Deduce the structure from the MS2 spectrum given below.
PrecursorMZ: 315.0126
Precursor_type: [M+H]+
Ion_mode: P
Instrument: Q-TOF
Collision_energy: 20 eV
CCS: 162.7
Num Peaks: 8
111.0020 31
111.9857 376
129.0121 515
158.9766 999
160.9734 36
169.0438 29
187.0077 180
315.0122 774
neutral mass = 314.0047
precursor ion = C13H13Cl2N2OS+
fragments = 187.0077 C9H9Cl2+; 158.9766 C7H5Cl2+; 129.0121 C4H5N2OS+; 111.9857 C4H2NOS+; 111.0020 C4H3N2S+
formula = C13H12Cl2N2OS
rdbe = 8
groups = amide; benzene ring; thiazole; aryl chloride
name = N-[2-(2,6-dichlorophenyl)propyl]-1,3-thiazole-4-carboxamide
smiles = CC(CNC(=O)c1cscn1)c1c(Cl)cccc1Cl
